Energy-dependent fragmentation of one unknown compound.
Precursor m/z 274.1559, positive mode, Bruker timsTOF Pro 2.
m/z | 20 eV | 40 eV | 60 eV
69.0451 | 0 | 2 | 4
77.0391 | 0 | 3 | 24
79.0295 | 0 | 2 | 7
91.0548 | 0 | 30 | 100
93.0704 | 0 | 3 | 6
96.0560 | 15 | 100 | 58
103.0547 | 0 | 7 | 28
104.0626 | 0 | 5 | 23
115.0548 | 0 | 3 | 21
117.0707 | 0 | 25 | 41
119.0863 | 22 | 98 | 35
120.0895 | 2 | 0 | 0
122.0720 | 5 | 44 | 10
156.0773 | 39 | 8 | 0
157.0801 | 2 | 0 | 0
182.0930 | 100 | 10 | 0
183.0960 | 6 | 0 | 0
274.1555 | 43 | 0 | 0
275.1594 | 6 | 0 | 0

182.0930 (C8H12N3O2+) dominates at low energy and 91.0548 (C7H7+) at high energy.
Question: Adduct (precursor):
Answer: [M+H]+
Question: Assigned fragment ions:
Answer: 182.0930 C8H12N3O2+; 156.0773 C6H10N3O2+; 122.0720 C6H8N3+; 119.0863 C9H11+; 117.0707 C9H9+; 115.0548 C9H7+; 104.0626 C8H8+; 103.0547 C8H7+
Question: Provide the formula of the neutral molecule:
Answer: C15H19N3O2
Question: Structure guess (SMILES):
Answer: COC(=O)Cn1ccc(NC(C)c2ccccc2C)n1
